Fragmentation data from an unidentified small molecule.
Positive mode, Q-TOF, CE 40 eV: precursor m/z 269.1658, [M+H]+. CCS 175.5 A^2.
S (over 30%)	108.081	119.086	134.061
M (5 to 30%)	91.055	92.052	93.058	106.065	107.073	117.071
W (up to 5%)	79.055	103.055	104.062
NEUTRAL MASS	268.1576
PRECURSOR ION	C17H21N2O+
FRAGMENTS	134.061 C8H8NO+; 119.086 C9H11+; 117.071 C9H9+; 108.081 C7H10N+; 107.073 C7H9N+; 106.065 C7H8N+; 93.058 C6H7N+; 91.055 C7H7+
FORMULA	C17H20N2O
SMILES	CCc1ccc(CNC(=O)Cc2ccncc2C)cc1
